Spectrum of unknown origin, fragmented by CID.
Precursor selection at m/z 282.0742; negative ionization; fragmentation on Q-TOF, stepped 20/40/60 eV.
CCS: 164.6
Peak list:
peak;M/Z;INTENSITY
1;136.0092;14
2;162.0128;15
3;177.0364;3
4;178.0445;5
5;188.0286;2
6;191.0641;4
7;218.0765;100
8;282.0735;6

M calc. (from [M-H]-): 282.0742 + 1.0073 = 283.0815 Da
36 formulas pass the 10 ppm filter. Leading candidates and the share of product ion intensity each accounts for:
C12H17N3OS2 +0.6 ppm, 100%
C14H18ClNOS +6.1 ppm, 100%
C13H18NO2PS +6.7 ppm, 100%
C12H14FN3O2S +8.5 ppm, 100%
C11H16ClF2NO3 +9.9 ppm, 100%
Candidate C12H17N3OS2 preferred (+0.6 ppm, RDBE 6); candidates such as C14H18ClNOS achieve the same coverage only with more heteroatom kinds.
So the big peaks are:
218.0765 C11H12N3S-, loss of CH4OS
191.0641 C10H11N2S-, loss of C2H5NOS
178.0445 C8H8N3S-, loss of C4H8OS
162.0128 C7H4N3S-, loss of C5H12OS
This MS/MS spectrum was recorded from c1(C)csc2nc(C)nc(NCC(C)S(C)=O)c12, which has the formula C12H17N3OS2.
Chiral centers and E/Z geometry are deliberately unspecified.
